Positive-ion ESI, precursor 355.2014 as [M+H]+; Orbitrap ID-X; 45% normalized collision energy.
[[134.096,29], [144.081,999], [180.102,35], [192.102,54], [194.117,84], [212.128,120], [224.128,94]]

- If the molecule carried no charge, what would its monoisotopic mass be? 354.1943
- From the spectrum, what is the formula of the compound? C21H26N2O3
- What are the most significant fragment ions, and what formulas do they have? 224.128 C12H18NO3+; 212.128 C11H18NO3+; 194.117 C11H16NO2+; 192.102 C11H14NO2+; 180.102 C10H14NO2+; 144.081 C10H10N+
- Structural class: Alkaloids and derivatives / Yohimbine alkaloids
- Anyone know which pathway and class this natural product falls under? Alkaloids / Tryptophan alkaloids / Yohimbine-like alkaloids
- Structure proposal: COC(=O)C1C(O)CCC2CN3CCc4c([nH]c5ccccc45)C3CC21
- Producer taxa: Catharanthus roseus, Rauvolfia serpentina, Uncaria callophylla, Catharanthus lanceus, among others
